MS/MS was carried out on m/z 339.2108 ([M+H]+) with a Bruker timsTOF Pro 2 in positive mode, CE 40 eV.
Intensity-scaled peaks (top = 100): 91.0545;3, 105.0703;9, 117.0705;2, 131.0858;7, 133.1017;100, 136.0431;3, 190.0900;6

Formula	C18H30N2O2S
Rdbe	5
Smiles	Cc1ccc(C(C)NC2CCN(CCS(C)(=O)=O)CC2)c(C)c1
